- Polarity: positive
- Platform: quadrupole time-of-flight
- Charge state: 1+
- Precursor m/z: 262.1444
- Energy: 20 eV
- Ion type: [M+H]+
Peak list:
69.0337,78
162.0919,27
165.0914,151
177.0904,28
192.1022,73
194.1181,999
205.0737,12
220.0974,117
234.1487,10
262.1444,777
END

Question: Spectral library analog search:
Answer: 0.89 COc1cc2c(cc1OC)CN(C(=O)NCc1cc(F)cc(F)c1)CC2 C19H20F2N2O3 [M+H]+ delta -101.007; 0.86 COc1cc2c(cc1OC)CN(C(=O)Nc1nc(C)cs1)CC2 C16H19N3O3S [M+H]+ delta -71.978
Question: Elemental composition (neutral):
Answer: C15H19NO3
Question: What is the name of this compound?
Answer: 2-cyclopropanecarbonyl-6,7-dimethoxy-1,2,3,4-tetrahydroisoquinoline
Question: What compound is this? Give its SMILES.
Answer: c1c2c(cc(OC)c1OC)CCN(C(=O)C1CC1)C2
